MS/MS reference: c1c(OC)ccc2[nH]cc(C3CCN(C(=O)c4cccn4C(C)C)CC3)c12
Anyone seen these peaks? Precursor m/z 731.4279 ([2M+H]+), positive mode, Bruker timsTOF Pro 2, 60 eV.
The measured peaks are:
BEGIN PEAKS
(94.029 | 11) "C5H4NO+"
(136.076 | 100) "C8H10NO+"
(212.108 | 6) "C14H14NO+"
(229.096 | 5) "C13H13N2O2+"
(231.149 | 4) "C14H19N2O+"
(257.128 | 4) "C15H17N2O2+"
END PEAKS
